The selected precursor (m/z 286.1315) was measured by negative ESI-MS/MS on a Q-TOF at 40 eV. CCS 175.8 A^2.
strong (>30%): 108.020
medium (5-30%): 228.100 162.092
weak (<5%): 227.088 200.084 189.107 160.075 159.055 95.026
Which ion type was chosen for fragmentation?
[M-H]-
Computed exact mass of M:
287.1382
Composition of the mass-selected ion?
C14H16N5O2-
What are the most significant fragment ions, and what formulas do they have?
108.020 C4H2N3O-, 95.026 C4H3N2O-
What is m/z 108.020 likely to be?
C4H2N3O-
Neutral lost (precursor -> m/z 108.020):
C10H14N2O
Give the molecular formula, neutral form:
C14H17N5O2
Hydrogen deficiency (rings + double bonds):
9
Moieties:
amide; aniline nitrogen; benzene ring; pyrazole
SMILES:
CN(C)c1cccc(C(=O)Nc2cnn(CC(N)=O)c2)c1
